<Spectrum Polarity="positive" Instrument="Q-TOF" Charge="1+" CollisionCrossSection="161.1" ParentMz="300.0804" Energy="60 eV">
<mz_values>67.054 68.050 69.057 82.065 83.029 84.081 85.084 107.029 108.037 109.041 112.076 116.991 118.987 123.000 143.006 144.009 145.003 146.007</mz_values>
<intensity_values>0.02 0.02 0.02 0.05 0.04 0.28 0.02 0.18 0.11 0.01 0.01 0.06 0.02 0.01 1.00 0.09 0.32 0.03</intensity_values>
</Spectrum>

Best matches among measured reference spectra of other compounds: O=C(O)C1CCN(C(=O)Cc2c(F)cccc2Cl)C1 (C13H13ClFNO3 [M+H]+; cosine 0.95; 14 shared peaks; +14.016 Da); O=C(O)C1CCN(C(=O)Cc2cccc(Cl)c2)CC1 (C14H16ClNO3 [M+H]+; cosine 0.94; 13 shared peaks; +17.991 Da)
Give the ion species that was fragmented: [M+H]+
Formulas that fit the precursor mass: C14H15ClFNO3 (+2.3 ppm), C13H18NO3PS (-4.6 ppm), C11H19ClFNO3S (-9.0 ppm); 49 CHNOPSFCl formulas within 10 ppm
Which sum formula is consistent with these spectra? C14H15ClFNO3
State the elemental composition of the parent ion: C14H16ClFNO3+
Groups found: carboxylic acid, amide, benzene ring, pyrrolidine, aryl fluoride, aryl chloride
Structure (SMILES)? CC1(C(=O)O)CCN(C(=O)Cc2c(F)cccc2Cl)C1
